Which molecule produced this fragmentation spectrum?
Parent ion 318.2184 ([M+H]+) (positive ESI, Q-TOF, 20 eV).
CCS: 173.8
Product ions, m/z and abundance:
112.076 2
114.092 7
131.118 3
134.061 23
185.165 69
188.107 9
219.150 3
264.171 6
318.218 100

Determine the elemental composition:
C18H27N3O2
In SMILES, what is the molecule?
Cc1ccc(CC(=O)N(CC2CC2)CC2CN(C)CCO2)cn1
